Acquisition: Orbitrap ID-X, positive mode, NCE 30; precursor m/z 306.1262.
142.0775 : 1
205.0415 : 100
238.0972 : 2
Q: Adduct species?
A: [M+H]+
Q: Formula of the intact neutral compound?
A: C17H20ClNO2
Q: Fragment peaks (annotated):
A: 205.0415 C12H10ClO+
Q: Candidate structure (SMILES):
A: Cc1c(Cl)cccc1-c1ccc(CNCC2CCCO2)o1
Q: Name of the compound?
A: 1-[5-(3-chloro-2-methylphenyl)furan-2-yl]-N-(tetrahydrofuran-2-ylmethyl)methanamine
